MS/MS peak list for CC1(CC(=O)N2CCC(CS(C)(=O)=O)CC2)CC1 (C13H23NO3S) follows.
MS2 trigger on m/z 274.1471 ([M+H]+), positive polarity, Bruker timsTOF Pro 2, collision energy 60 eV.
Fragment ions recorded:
large (> 30 %) at m/z 77.039 [C6H5+], 79.055 [C6H7+], 81.071 [C6H9+], 82.066 [C5H8N+].
medium (5–30 %) at m/z 80.050 [C5H6N+], 81.001 [CH5O2S+], 95.050 [C6H7O+], 96.081 [C6H10N+], 98.097 [C6H12N+], 106.066 [C7H8N+].
small (≤ 5 %) at m/z 96.044 [C5H6NO+], 110.098 [C7H12N+].
